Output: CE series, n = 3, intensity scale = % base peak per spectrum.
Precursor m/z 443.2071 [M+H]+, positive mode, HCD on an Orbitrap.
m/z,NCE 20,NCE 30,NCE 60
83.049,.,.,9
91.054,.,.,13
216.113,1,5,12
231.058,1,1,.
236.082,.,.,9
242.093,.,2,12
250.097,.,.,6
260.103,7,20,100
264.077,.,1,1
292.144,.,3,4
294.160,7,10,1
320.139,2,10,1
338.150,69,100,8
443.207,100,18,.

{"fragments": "338.150 C19H20N3O3+; 320.139 C19H18N3O2+; 294.160 C18H20N3O+; 242.093 C13H12N3O2+; 216.113 C12H14N3O+; 91.054 C7H7+", "formula": "C26H26N4O3", "smiles": "COc1cccc(NC(=O)c2cnn3c2NC2=C(C(=O)CC(C)(C)C2)C3c2ccccc2)c1"}
